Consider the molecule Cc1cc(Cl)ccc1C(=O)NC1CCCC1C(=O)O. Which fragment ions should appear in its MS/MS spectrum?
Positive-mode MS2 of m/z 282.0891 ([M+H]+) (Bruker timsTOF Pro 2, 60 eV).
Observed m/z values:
high (> 30 %): 89.039 / 125.016 | mid (5–30 %): 90.046 / 99.000 / 153.011
